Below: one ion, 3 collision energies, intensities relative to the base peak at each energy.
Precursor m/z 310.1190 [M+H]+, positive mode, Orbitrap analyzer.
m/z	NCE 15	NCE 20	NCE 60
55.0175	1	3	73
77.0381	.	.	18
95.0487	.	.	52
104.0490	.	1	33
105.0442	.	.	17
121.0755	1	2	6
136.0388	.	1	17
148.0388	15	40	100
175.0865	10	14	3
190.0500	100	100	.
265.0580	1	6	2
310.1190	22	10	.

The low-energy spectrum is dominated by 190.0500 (C10H8NO3+), the high-energy spectrum by 148.0388 (C8H6NO2+).
- Write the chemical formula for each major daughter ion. 190.0500 C10H8NO3+; 175.0865 C10H11N2O+; 148.0388 C8H6NO2+; 136.0388 C7H6NO2+; 104.0490 C7H6N+; 77.0381 C6H5+; 55.0175 C3H3O+
- Neutral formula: C17H15N3O3
- Best-matching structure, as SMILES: O=C(CCn1c(=O)oc2ccccc21)NN=Cc1ccccc1
